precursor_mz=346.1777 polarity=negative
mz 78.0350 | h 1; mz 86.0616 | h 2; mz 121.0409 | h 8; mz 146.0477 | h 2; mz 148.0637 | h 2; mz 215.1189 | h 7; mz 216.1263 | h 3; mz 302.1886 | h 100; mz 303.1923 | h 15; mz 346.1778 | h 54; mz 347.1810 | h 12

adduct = [M-H]-
candidate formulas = C18H25N3O4 (+1.4 ppm), C11H22F5N7 (-2.0 ppm), C14H21N9O2 (+9.1 ppm); 35 CHNOPSFCl formulas within 10 ppm
formula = C18H25N3O4
smiles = CC(NC(=O)c1ccc(C(=O)O)cn1)C1(N2CCOCC2)CCCC1
instrument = Bruker timsTOF Pro 2
collision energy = stepped 20/40/60 eV
ccs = 196.4
